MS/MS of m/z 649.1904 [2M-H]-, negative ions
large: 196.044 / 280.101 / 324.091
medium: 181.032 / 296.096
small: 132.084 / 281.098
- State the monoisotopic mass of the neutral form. 325.0984
- What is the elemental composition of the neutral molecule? C15H19NO5S
- What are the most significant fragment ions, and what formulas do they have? 324.091 C15H18NO5S-, 296.096 C14H18NO4S-, 280.101 C14H18NO3S-, 196.044 C9H10NO2S-, 181.032 C9H9O2S-
- Propose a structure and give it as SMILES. O=C(O)C1(O)CCCN(S(=O)(=O)c2ccc3c(c2)CCC3)C1
- Instrument: Bruker timsTOF Pro 2
- CE: 60 eV
- Collision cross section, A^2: 232.5
